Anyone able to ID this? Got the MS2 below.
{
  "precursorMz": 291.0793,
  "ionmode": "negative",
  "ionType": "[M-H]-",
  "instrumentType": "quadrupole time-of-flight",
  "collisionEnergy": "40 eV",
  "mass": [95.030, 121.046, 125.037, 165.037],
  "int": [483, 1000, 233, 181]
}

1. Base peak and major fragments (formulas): 165.037 C9H6FO2-, 121.046 C8H6F-, 95.030 C6H4F-
2. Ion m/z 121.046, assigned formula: C8H6F-
3. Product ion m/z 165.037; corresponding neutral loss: C5H6N2O2
4. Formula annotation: C14H13FN2O4
5. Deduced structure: Cc1cc(C(=O)NC(CC(=O)O)c2ccc(F)cc2)on1
